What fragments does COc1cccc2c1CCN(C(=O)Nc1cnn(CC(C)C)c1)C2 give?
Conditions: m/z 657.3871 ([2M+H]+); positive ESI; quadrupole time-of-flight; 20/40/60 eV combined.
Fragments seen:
mz,intensity,formula
110.036,57,C4H4N3O+
135.081,62,C9H11O+
147.080,30,C10H11O+
164.108,229,C10H14NO+
166.098,233,C8H12N3O+
190.086,32,C11H12NO2+
329.198,999,C18H25N4O2+
